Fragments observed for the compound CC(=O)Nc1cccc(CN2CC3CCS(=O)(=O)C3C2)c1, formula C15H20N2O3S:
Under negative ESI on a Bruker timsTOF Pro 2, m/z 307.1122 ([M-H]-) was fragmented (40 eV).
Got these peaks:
{147.068, 1000} (C9H9NO-)
{90.986, 814} (C2H3O2S-)
{213.104, 559} (C13H13N2O-)
{132.045, 313} (C8H6NO-)
{175.086, 214} (C10H11N2O-)
{171.094, 152}
{215.120, 144}
{307.108, 140} (C15H19N2O3S-)
{175.090, 89}
{148.076, 83} (C9H10NO-)
{176.093, 82} (C10H12N2O-)
{106.066, 69} (C7H8N-)
{189.102, 65} (C11H13N2O-)
{265.097, 63} (C13H17N2O2S-)
Collision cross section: 182.1
